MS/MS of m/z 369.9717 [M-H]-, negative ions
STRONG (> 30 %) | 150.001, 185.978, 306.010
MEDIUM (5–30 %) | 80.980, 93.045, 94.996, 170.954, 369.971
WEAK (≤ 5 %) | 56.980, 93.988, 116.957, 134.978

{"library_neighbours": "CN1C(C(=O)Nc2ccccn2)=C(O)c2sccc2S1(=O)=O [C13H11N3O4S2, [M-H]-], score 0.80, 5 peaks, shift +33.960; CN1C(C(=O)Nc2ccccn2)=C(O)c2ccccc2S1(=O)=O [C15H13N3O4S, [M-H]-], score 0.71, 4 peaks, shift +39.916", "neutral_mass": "370.9801", "formula": "C13H10ClN3O4S2", "fragments": "306.010 C13H9ClN3O2S-; 185.978 C7H5ClNOS-; 150.001 C7H4NOS-; 116.957 C4H2ClS-; 93.045 C5H5N2-; 80.980 C4HS-", "rdbe": "10", "groups": "amide; sulfonamide; pyridine; thiophene; aryl chloride", "smiles": "CN1C(C(=O)Nc2ccccn2)=C(O)c2sc(Cl)cc2S1(=O)=O", "name": "Lornoxicam", "instrument": "Orbitrap ID-X, MSn scans merged into one pseudo-MS2", "collision_energy": "merged NCE 15/20/40/60"}
